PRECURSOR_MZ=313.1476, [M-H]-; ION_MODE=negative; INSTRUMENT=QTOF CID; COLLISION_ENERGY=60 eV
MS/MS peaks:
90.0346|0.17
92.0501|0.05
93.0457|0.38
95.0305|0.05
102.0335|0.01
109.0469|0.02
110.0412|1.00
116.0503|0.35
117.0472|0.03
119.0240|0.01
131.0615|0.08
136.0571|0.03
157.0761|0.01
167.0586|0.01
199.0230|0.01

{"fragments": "116.0503 C8H6N-; 110.0412 C6H5FN-; 93.0457 C5H5N2-", "formula": "C17H19FN4O", "rdbe": "10", "smiles": "CC1CN(C(=O)Nc2cccnc2)CCN1c1ccccc1F"}
